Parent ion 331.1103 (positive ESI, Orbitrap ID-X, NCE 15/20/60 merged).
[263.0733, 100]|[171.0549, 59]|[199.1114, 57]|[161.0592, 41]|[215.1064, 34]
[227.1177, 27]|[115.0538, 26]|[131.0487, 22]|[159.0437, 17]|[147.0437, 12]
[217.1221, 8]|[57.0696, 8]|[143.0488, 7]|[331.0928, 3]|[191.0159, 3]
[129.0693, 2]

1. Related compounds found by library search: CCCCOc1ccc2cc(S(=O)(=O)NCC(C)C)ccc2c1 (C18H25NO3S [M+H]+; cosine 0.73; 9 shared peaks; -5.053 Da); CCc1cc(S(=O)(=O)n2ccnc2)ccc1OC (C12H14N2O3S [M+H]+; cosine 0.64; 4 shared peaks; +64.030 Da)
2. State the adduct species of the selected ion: [M+H]+
3. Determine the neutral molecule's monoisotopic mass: 330.1038
4. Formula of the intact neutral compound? C17H18N2O3S
5. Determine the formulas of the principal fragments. 263.0733 C14H15O3S+; 115.0538 C9H7+; 57.0696 C4H9+
6. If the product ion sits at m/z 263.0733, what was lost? C3H4N2
7. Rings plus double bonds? 10
8. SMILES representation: CCCCOc1ccc2cc(S(=O)(=O)n3cccn3)ccc2c1
